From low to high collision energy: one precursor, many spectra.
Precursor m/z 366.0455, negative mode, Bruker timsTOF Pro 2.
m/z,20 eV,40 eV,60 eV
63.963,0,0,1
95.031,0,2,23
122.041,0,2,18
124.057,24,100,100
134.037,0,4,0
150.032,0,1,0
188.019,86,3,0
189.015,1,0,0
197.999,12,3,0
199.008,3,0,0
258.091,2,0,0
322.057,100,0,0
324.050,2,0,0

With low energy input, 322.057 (C15H13FNO4S-) is the prominent product ion; with high energy input, 124.057 (C7H7FN-) is.
Question: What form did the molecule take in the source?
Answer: [M-H]-
Question: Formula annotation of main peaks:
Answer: 322.057 C15H13FNO4S-, 197.999 C8H6O4S-, 188.019 C7H7FNO2S-, 124.057 C7H7FN-, 122.041 C7H5FN-, 95.031 C6H4F-
Question: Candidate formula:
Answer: C16H14FNO6S
Question: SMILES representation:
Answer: CN(c1ccc(F)cc1)S(=O)(=O)c1cc2c(c(C(=O)O)c1)OCCO2
Question: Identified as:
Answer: 7-[(4-fluorophenyl)(methyl)sulfamoyl]-2,3-dihydro-1,4-benzodioxine-5-carboxylic acid
